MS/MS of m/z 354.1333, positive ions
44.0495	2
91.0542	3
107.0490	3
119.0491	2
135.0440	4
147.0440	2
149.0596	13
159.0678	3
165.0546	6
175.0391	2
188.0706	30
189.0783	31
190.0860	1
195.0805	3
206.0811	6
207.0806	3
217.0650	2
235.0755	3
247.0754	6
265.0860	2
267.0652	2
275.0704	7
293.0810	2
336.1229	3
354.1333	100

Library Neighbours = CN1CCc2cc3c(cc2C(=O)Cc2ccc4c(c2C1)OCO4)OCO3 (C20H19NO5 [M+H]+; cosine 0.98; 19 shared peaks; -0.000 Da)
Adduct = [M]+
Formula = C20H20NO5+
Precursor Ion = C20H20NO5+
Diagnostic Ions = 135.0440 = methylenedioxybenzyl or methoxybenzoyl, 107.0490 = hydroxybenzyl, 91.0542 = benzyl/tropylium
Smiles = C[N+]12CCc3cc4c(cc3C1(O)Cc1ccc3c(c1C2)OCO3)OCO4
Name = Hydroprotopine
Instrument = Orbitrap ID-X
Collision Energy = stepped or merged NCE 20/45/60
